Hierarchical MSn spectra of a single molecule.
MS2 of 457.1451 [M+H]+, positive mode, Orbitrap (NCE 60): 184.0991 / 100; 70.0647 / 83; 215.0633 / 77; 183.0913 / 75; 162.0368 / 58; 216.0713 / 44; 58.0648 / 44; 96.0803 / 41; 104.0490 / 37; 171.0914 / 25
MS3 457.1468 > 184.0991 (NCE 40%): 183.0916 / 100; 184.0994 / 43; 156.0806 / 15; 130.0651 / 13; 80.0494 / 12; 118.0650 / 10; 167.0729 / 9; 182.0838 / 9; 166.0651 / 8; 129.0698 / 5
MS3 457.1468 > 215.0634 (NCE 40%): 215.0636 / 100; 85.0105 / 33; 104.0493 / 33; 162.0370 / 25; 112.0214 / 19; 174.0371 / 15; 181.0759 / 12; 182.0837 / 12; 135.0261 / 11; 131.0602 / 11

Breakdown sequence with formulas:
C23H26ClN4O2S+ -(C11H15ClN2O2)-> C12H11N2S+
Question: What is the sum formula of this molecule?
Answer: C23H25ClN4O2S
Question: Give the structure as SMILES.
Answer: COc1ccc(NC(=O)CSC2=NC3(CCN(C)CC3)N=C2c2ccccc2)cc1Cl
